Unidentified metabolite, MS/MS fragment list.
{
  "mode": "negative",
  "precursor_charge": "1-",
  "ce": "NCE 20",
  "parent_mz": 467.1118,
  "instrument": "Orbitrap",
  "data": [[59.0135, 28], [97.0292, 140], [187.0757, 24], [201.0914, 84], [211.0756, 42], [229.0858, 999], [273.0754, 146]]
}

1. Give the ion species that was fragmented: [M+Cl]-
2. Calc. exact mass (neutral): 432.1420
3. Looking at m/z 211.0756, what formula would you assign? C14H11O2-
4. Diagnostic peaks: 59.0135 = acetate or sugar cross-ring ion
5. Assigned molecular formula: C22H24O9
6. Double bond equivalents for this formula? 11
7. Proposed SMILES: C=C1C(=O)OC2C1C(OC(=O)C(=CC)COC(C)=O)C(O)C(C)=C1C(=O)C3OC3(C)C12
8. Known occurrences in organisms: Lasiolaena santosii
